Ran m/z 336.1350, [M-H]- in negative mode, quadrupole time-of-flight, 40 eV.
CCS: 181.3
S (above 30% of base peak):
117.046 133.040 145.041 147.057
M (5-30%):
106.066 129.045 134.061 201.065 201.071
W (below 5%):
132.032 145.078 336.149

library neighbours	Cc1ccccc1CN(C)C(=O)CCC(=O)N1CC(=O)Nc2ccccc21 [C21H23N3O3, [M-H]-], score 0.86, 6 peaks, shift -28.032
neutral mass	337.1426
candidate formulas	C19H19N3O3 (-1.1 ppm), C14H19F4N3O2 (+2.8 ppm), C16H26ClF2NS (-5.9 ppm); 51 CHNOPSFCl formulas within 10 ppm
formula	C19H19N3O3
fragments	147.057 C8H7N2O-, 133.040 C7H5N2O-, 117.046 C7H5N2-
smiles	CC(Nc1ccc2c(c1)COC2)C(=O)N1CC(=O)Nc2ccccc21
